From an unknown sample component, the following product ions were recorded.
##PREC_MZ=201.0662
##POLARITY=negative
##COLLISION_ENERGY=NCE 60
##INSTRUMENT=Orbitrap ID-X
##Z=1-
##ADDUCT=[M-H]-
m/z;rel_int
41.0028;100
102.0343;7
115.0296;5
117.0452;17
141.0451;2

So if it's [M-H]-, the molecule itself is 201.0662 + 1.0073 = 202.0735 Da.
Note: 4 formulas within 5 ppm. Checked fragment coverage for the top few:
C6H11ClN6 +0.5 ppm, 0%
C8H14ClF3 -0.7 ppm, 0%
C6H10F4N2O +2.7 ppm, 76%
C11H10N2O2 -3.7 ppm, 100%
The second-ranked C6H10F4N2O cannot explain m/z 117.0452, whereas C11H10N2O2 assigns it as C7H5N2-.
Result: C11H10N2O2 explains the most MS/MS signal at -3.7 ppm, RDBE 8.
With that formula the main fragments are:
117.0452 C7H5N2-, loss of C4H4O2
115.0296 C7H3N2-, loss of C4H6O2
102.0343 C7H4N-, loss of C4H5NO2
41.0028 C2HO-, loss of C9H8N2O
Substructures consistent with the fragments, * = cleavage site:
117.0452 *N(*)c1ccccc1C#N
115.0296 *N(*)c1ccccc1C#N
102.0343 *c1ccccc1C#N
Candidate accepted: N#Cc1ccccc1N1CC(C(=O)O)C1, C11H10N2O2.
